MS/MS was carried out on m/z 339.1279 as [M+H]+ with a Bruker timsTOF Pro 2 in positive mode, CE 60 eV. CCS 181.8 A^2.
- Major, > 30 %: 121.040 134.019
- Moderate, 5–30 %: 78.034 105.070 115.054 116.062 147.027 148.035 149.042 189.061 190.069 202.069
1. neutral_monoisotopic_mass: 338.1201
2. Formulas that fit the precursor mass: C18H18N4OS (+1.5 ppm), C11H15FN10S (+6.0 ppm), C9H17F2N8O2P (+7.7 ppm); 72 CHNOPSFCl formulas within 10 ppm
3. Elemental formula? C18H18N4OS
4. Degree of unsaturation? 12
5. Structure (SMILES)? Cc1sc(CCNC(=O)Nc2cccnc2)nc1-c1ccccc1
6. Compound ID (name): 3-[2-(5-methyl-4-phenyl-1,3-thiazol-2-yl)ethyl]-1-(pyridin-3-yl)urea
